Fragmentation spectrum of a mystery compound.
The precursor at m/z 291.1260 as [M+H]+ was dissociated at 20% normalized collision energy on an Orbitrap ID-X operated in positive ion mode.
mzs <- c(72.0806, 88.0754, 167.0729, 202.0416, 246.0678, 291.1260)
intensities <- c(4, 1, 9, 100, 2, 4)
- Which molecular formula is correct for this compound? C16H19ClN2O
- What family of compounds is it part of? Benzene and substituted derivatives / Benzylethers
- Which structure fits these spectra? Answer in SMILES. CN(C)CCOC(c1ccc(Cl)cc1)c1ccccn1
- Identify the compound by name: carbinoxamine
